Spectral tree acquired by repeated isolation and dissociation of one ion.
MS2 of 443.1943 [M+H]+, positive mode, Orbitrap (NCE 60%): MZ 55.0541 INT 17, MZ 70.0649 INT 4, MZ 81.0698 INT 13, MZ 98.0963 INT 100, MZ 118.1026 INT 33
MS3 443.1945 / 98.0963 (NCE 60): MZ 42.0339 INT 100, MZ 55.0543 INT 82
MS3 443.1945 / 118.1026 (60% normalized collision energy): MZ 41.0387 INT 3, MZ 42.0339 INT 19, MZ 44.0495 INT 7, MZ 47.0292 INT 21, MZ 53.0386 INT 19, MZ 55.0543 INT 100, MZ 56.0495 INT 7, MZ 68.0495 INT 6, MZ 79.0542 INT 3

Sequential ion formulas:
C25H26F3N2O2+, minus C19H14F3NO2 gives C6H12N+
C25H26F3N2O2+, minus C19H13F2NO2 gives C6H13FN+
State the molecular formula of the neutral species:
C25H25F3N2O2
Give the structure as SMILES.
c1ccc2c3c([nH]c2c1)C(c1c(F)cc(C=CC(=O)O)cc1F)N(CC(C)(C)F)C(C)C3
